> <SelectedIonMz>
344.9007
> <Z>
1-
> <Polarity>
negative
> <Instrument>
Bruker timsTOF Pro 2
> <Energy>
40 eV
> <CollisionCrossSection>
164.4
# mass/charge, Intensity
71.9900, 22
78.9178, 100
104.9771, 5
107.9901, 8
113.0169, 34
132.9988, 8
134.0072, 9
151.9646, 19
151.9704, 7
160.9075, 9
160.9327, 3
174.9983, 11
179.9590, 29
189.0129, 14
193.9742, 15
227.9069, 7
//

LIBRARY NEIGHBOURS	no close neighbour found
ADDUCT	[M-H]-
FORMULA	C10H7BrN2O3S2
DIAGNOSTIC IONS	78.9178 = bromide
SMILES	O=C(O)c1csc(CNC(=O)c2ccc(Br)s2)n1
